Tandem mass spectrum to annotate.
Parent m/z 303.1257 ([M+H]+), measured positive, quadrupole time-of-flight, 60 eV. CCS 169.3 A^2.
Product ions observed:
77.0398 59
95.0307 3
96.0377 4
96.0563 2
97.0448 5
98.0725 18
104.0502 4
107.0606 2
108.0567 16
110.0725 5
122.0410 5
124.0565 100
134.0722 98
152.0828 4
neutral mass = 302.1179
precursor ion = C15H16FN4O2+
formula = C15H15FN4O2
rdbe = 10
smiles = Cn1ccc(NC(=O)C2CC(=O)N(c3ccccc3F)C2)n1
